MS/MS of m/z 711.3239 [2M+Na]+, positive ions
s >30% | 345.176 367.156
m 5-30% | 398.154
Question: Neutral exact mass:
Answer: 344.1671
Question: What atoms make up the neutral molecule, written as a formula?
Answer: C18H24N4OS
Question: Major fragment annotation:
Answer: 367.156 C18H24N4NaOS+
Question: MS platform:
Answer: Bruker timsTOF Pro 2
Question: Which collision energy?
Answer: 20 eV
Question: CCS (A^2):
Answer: 257.8
